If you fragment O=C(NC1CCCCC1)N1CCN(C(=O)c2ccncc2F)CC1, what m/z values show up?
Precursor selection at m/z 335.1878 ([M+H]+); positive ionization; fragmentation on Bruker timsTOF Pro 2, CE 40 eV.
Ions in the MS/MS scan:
[{124.0198, 100} = C6H3FNO+,{167.0623, 57} = C8H8FN2O+,{210.1044, 45} = C10H13FN3O+,{98.0407, 26} = C5H5FN+,{193.0785, 20} = C10H10FN2O+,{85.0773, 7} = C4H9N2+,{96.0252, 7} = C5H3FN+,{236.0847, 6} = C11H11FN3O2+,{113.0721, 5} = C5H9N2O+,{190.0981, 4},{83.0868, 3} = C6H11+]
CCS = 185.4
